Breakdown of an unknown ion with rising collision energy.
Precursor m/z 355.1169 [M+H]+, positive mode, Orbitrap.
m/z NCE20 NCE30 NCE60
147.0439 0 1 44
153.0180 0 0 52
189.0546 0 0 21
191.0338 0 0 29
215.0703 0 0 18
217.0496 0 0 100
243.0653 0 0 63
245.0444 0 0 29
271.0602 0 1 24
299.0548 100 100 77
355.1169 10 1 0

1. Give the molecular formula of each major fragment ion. 299.0548 C16H11O6+; 271.0602 C15H11O5+; 243.0653 C14H11O4+; 153.0180 C7H5O4+
2. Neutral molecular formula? C20H18O6
3. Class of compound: Phenylpropanoids and polyketides > Isoflavonoids
4. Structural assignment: CC(C)=CCc1c(O)ccc(-c2coc3cc(O)cc(O)c3c2=O)c1O
5. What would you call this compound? Licoisoflavone A
6. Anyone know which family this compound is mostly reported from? Fabaceae
